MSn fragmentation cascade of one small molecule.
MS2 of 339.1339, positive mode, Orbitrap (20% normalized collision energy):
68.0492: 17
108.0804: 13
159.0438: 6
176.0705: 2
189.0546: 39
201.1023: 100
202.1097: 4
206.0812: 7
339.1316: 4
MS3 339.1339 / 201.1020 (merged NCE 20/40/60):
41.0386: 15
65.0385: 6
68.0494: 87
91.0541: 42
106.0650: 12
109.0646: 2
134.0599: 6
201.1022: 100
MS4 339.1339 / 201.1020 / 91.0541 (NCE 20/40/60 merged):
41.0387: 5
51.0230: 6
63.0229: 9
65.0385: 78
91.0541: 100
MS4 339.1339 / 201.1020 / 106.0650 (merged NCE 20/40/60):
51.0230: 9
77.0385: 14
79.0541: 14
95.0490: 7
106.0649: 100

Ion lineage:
C19H19N2O4+, minus C7H6O3 gives C12H13N2O+, minus C5H6N2O gives C7H7+
C19H19N2O4+, minus C7H6O3 gives C12H13N2O+, minus C5H5NO gives C7H8N+
Precursor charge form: [M+H]+. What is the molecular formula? C19H18N2O4. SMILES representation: Cc1ccccc1NC(=O)NCC#CCOc1ccc2c(c1)OCO2.
